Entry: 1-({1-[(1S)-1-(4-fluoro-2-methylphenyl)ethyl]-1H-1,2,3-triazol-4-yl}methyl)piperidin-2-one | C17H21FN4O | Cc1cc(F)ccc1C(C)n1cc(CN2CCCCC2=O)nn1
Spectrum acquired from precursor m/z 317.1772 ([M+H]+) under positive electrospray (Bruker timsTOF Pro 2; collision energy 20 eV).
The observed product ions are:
181.1091 100 C8H13N4O+
153.1027 14
137.0766 70 C9H10F+
136.0760 4
125.1079 3
100.0763 2 C5H10NO+
